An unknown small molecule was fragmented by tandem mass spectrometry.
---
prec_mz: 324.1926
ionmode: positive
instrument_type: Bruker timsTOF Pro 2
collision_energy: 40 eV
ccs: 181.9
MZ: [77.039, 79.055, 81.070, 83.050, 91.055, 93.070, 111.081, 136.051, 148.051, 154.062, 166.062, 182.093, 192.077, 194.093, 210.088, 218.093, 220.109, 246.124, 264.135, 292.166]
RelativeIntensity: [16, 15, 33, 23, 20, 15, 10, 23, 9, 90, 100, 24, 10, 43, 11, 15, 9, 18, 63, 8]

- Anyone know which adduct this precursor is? [M+H]+
- What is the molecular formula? C16H25N3O4
- Which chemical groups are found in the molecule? ester; methoxy; pyrimidine
- Please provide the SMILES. CCOC(=O)c1cnc(NC(COC)C2CCOCC2)nc1C
